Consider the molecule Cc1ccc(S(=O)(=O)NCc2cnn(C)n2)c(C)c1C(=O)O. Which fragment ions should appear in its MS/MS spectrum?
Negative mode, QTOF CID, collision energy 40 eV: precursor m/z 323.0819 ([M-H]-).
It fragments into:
| m/z | rel. int. | ion |
|---|---|---|
| 78.9725 | 2 | HNO2S- |
| 120.0813 | 5 |  |
| 157.0188 | 4 | C4H5N4OS- |
| 168.0239 | 2 |  |
| 175.0293 | 16 | C4H7N4O2S- |
| 184.0441 | 100 | C8H10NO2S- |
Collision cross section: 175.9
